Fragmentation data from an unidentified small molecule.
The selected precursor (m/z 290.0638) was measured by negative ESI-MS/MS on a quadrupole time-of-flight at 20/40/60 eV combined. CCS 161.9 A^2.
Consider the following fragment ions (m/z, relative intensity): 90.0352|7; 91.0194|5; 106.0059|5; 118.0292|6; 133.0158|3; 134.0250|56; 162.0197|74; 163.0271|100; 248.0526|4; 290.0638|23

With [M-H]- as the ion type, we get M = 290.0638 + 1.0073 = 291.0711.
48 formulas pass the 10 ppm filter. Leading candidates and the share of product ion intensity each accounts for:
C15H11F2NO3 +1.3 ppm, 100%
C10H9N7O4 -1.8 ppm, 100%
C12H12F3NO4 -2.6 ppm, 100%
C8H8F3N7O2 +6.6 ppm, 100%
Fragment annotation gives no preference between C15H11F2NO3 and C10H9N7O4; C15H11F2NO3 is the formula (+1.3 ppm, RDBE 10).
Assigned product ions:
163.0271 C8H5NO3-, loss of C7H5F2
162.0197 C8H4NO3-, loss of C7H6F2
134.0250 C7H4NO2-, loss of C8H6F2O
118.0292 C7H4NO-, loss of C8H6F2O2
90.0352 C6H4N-, loss of C9H6F2O3
Matched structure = 5-[(3,4-difluorophenyl)methoxy]-3,4-dihydro-2H-1,4-benzoxazin-3-one, C15H11F2NO3, c1(COc2cccc3c2NC(=O)CO3)ccc(F)c(F)c1
